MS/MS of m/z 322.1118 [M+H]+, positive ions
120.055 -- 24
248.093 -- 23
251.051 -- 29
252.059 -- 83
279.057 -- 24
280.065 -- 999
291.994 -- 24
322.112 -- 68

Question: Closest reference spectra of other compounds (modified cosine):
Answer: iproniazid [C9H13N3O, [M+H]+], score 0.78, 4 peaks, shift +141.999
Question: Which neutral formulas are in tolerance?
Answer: C17H15N5S (-0.9 ppm), C8H21ClFN5O3S (+2.4 ppm), C14H13F2N5O2 (+2.5 ppm), C11H17ClF5N3 (+4.4 ppm), C12H19NO9 (-4.5 ppm); 24 CHNOPSFCl formulas within 5 ppm
Question: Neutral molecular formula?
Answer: C17H15N5S
Question: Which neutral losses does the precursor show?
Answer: C3H6 (propene) to 280.065
Question: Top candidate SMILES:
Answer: CCCSc1nc2ccccc2c2nc(-c3cccnc3)nn12
Question: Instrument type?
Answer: Orbitrap ID-X
Question: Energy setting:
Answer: NCE 45%
